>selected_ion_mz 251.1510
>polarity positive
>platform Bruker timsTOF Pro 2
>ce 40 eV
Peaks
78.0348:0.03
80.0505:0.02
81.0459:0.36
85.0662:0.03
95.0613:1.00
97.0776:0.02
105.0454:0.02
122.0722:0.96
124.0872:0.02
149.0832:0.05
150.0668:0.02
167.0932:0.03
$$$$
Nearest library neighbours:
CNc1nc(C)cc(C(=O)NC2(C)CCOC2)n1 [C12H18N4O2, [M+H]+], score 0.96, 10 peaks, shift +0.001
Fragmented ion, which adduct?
[M+H]+
What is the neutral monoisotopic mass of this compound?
250.1430
Formula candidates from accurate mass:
C12H18N4O2 (+3.0 ppm), C10H23N2O3P (-3.6 ppm), C7H19ClN8 (+6.4 ppm); 7 CHNOPSFCl formulas within 10 ppm
What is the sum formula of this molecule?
C12H18N4O2
Formula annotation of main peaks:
167.0932 C7H11N4O+; 149.0832 C7H9N4+; 122.0722 C6H8N3+; 95.0613 C5H7N2+; 78.0348 C5H4N+
Substructure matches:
amide; pyrimidine
Candidate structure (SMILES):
C1COC(CNC(=O)c2cc(C)nc(NC)n2)C1
Give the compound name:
6-methyl-2-(methylamino)-N-[(oxolan-2-yl)methyl]pyrimidine-4-carboxamide
